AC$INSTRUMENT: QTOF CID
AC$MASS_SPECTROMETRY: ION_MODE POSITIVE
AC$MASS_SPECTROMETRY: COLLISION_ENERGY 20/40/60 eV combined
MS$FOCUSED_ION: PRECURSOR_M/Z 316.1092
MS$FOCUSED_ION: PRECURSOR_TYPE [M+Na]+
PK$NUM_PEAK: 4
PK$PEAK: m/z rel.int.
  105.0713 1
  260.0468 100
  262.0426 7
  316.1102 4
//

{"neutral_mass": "293.1198", "formula": "C14H19N3O2S", "fragments": "260.0468 C10H11N3NaO2S+", "smiles": "CC(C)(C)n1cnnc1S(=O)(=O)CCc1ccccc1"}
